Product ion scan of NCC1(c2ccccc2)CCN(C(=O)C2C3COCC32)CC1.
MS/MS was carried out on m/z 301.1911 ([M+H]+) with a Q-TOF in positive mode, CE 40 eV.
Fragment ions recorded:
82.066 4 C5H8N+
83.050 38 C5H7O+
91.055 7 C7H7+
105.070 6 C8H9+
110.061 3 C6H8NO+
111.045 17 C6H7O2+
115.055 3 C9H7+
117.070 3 C9H9+
129.070 12 C10H9+
132.081 14 C9H10N+
145.102 15 C11H13+
146.099 3
157.101 4 C12H13+
174.129 100 C12H16N+
284.163 2 C18H22NO2+
CCS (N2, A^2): 175.6
